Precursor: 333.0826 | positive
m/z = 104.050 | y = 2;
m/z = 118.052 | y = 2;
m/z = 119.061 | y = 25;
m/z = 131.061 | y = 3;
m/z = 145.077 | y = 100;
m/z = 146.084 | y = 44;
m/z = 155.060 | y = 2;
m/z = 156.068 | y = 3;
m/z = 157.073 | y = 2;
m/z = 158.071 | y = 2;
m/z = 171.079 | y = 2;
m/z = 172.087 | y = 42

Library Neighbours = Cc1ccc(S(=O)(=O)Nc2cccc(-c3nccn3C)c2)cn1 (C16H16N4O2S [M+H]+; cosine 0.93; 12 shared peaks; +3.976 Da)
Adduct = [M+H]+
Neutral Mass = 332.0743
Candidate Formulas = C15H13FN4O2S (+3.0 ppm), C9H13ClF4N6O (-6.7 ppm), C11H17Cl2F3N4 (-8.8 ppm); 88 CHNOPSFCl formulas within 10 ppm
Formula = C15H13FN4O2S
Precursor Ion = C15H14FN4O2S+
Fragments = 172.087 C10H10N3+, 156.068 C10H8N2+, 145.077 C9H9N2+
Smiles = Cn1ccnc1-c1cccc(NS(=O)(=O)c2cncc(F)c2)c1
Name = 5-fluoro-N-[3-(1-methyl-1H-imidazol-2-yl)phenyl]pyridine-3-sulfonamide
Instrument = Bruker timsTOF Pro 2
Collision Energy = 60 eV
Ccs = 174.2
